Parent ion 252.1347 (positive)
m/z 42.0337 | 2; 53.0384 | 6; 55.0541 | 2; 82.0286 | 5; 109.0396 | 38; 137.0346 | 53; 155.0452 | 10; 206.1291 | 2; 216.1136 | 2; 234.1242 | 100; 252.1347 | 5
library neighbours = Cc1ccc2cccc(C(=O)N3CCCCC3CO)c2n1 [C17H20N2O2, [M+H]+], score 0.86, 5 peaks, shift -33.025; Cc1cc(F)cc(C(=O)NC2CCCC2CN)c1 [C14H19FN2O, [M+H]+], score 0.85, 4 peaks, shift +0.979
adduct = [M+H]+
candidate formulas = C12H17N3O3 (+1.7 ppm), C10H19F2N3S (+2.6 ppm), C9H18FN3O4 (-2.8 ppm), C10H22NO4P (-4.9 ppm)
formula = C12H17N3O3
fragments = 234.1242 C12H16N3O2+, 155.0452 C6H7N2O3+, 137.0346 C6H5N2O2+, 109.0396 C5H5N2O+, 82.0286 C4H4NO+, 53.0384 C4H5+
neutral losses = H2O (water) to 234.1242
rdbe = 6
smiles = CC1CCN(C(=O)c2c(C(=O)O)cnn2C)CC1
instrument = Orbitrap ID-X
collision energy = merged NCE 15/20/60
